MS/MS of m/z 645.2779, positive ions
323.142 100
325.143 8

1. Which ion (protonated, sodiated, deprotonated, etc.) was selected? [2M+H]+
2. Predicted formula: C16H22N2O3S
3. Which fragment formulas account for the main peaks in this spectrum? 323.142 C16H23N2O3S+
4. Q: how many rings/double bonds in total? 7
5. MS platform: Bruker timsTOF Pro 2
6. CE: 20 eV
7. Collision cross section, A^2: 244.2
